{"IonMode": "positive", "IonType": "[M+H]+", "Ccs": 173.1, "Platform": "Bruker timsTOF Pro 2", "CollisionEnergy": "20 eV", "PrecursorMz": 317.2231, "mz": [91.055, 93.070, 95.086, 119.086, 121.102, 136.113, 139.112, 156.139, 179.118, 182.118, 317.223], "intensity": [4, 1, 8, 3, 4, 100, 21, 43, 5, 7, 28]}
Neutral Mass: 316.2151
Precursor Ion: C19H29N2O2+
Fragments: 182.118 C10H16NO2+, 156.139 C9H18NO+, 139.112 C9H15O+, 136.113 C9H14N+, 95.086 C7H11+
Diagnostic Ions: 91.055 = benzyl/tropylium
Formula: C19H28N2O2
Rdbe: 7
Groups: urea; benzene ring
Smiles: O=C(NCCCc1ccccc1)NC1CCCC12CCOCC2
